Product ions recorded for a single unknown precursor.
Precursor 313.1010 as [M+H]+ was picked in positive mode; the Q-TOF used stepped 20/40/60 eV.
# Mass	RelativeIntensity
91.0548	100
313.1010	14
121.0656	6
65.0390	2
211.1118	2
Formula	C17H16N2O2S
Smiles	COc1ccccc1Cc1nnc(SCc2ccccc2)o1
